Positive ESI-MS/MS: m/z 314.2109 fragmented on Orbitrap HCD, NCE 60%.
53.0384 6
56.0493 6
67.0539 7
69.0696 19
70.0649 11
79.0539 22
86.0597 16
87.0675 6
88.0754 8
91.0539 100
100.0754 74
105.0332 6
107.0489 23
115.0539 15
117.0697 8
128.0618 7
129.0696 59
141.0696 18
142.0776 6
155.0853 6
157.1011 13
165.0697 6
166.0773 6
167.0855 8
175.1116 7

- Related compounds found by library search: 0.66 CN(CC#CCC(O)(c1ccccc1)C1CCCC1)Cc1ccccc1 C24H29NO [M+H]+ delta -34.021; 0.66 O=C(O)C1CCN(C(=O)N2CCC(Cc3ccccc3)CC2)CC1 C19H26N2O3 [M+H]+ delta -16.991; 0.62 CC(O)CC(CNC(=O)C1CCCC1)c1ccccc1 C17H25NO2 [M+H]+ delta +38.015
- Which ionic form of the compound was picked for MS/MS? [M+H]+
- Neutral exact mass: 313.2042
- Formula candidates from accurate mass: C20H27NO2 (-1.8 ppm), C12H29ClFN5O (-2.7 ppm), C13H24FN7O (+3.2 ppm); 9 CHNOPSFCl formulas within 5 ppm
- Which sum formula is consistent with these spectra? C20H27NO2
- Parent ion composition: C20H28NO2+
- Which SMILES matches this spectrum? OC(CC#CCN1CCOCC1)(c1ccccc1)C1CCCC1
- Assigned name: 1-cyclopentyl-5-(morpholin-4-yl)-1-phenylpent-3-yn-1-ol
